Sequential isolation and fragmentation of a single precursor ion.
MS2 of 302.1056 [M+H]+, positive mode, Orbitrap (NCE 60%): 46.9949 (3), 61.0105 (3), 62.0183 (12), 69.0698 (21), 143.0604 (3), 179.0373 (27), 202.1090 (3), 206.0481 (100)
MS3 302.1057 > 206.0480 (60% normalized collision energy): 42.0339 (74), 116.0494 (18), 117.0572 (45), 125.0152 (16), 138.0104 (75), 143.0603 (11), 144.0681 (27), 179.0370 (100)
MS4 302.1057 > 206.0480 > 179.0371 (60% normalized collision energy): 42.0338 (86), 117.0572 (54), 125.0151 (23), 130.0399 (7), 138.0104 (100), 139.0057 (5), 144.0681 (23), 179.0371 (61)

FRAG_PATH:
C16H17ClN3O+ -(C6H8O)-> C10H9ClN3+ -(CHN)-> C9H8ClN2+
1. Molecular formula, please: C16H16ClN3O
2. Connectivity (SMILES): c1ccc(Cl)cc1-c1ncc(NC(=O)C2CCCC2)cn1
3. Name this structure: N-[2-(3-chlorophenyl)pyrimidin-5-yl]cyclopentanecarboxamide
